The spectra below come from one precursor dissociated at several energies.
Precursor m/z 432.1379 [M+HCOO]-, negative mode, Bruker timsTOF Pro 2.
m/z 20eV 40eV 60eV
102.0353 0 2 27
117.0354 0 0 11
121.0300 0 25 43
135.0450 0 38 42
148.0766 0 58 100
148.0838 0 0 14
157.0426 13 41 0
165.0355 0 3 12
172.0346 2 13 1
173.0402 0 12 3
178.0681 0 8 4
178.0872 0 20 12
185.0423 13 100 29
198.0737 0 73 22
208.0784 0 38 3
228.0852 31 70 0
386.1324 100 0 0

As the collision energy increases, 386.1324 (C20H18F2N3O3-) gives way to 148.0766 (C9H10NO-) as the dominant ion.
1. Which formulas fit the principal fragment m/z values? 386.1324 C20H18F2N3O3-, 228.0852 C11H12F2NO2-, 208.0784 C11H11FNO2-, 198.0737 C10H10F2NO-, 185.0423 C9H7F2O2-, 178.0872 C10H12NO2-, 165.0355 C9H6FO2-, 148.0766 C9H10NO-
2. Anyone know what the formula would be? C20H19F2N3O3
3. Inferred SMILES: N#Cc1cccc(CNC(=O)N2CCOC(c3cccc(OC(F)F)c3)C2)c1
4. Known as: N-[(3-cyanophenyl)methyl]-2-[3-(difluoromethoxy)phenyl]morpholine-4-carboxamide
